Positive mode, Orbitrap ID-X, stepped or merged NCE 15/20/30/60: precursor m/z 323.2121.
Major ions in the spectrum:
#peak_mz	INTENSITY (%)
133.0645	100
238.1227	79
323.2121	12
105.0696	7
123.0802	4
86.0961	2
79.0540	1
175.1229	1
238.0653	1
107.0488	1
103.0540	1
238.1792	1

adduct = [M+H]+
neutral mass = 322.2045
precursor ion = C21H27N2O+
fragments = 238.1227 C16H16NO+; 133.0645 C9H9O+; 105.0696 C8H9+
neutral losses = C5H11N (piperidine) to 238.1227
formula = C21H26N2O
rdbe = 10
groups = amide; tertiary amine; benzene ring; piperidine
name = 3,4-dimethyl-N-[4-(1-piperidinylmethyl)phenyl]benzamide
smiles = c1(C)cc(C(=O)Nc2ccc(CN3CCCCC3)cc2)ccc1C
